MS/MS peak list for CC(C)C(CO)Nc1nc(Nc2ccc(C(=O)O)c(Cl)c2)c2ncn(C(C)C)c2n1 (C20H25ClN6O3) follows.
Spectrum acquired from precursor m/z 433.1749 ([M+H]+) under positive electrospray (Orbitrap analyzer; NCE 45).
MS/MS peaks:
45.0336: 2
69.0698: 9
261.0651: 10
287.0445: 4
288.0287: 2
305.0550: 100
317.0549: 10
347.1017: 15
359.1017: 4
373.1172: 5
391.1280: 3
